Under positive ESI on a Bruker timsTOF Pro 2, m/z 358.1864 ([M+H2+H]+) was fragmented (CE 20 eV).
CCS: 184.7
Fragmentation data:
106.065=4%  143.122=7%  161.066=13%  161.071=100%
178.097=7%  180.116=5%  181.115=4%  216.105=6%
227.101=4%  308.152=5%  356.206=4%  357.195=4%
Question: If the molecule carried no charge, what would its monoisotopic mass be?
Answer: 355.1644
Question: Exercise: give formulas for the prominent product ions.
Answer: 178.097 C9H12N3O+, 161.071 C9H9N2O+
Question: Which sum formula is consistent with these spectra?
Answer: C18H21N5O3
Question: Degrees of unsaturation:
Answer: 11
Question: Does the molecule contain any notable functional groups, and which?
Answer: amide; alcohol; pyridine; piperidine; pyrazole
Question: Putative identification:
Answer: 3-[(3-methyl-1,2,4-oxadiazol-5-yl)methyl]-1-{5-methylpyrazolo[1,5-a]pyridine-3-carbonyl}piperidin-3-ol
Question: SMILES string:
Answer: Cc1ccn2ncc(C(=O)N3CCCC(O)(Cc4nc(C)no4)C3)c2c1
